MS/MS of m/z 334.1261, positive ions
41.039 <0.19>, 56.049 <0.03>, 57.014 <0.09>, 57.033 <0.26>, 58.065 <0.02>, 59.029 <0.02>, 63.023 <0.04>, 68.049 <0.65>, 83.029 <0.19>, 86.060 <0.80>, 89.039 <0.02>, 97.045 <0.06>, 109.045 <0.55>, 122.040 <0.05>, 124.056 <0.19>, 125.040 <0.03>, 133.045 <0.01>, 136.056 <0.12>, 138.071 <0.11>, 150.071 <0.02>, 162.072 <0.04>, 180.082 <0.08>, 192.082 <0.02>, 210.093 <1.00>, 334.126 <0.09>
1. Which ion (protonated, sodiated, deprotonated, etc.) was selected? [M+H]+
2. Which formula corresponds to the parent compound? C18H17F2NO3
3. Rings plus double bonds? 10
4. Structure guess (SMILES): OCC12COC(c3ccc(F)cc3)N1C(c1ccc(F)cc1)OC2
5. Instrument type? Orbitrap ID-X, MSn scans merged into one pseudo-MS2
6. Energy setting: merged NCE 15/20/40/60
